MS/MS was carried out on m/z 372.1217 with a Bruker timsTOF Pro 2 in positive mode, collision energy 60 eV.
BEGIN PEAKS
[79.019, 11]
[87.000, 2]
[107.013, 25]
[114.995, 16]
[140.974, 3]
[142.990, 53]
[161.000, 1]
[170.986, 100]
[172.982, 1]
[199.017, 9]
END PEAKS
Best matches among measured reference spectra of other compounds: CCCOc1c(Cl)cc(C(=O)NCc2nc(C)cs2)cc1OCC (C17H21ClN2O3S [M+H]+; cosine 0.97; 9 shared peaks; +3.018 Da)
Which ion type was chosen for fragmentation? [M+H]+
What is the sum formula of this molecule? C17H22ClNO6
Parent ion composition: C17H23ClNO6+
For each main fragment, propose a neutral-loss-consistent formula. 79.019 C5H3O+
Output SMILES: CCCOc1c(Cl)cc(C(=O)N2CCOCC2C(=O)O)cc1OCC
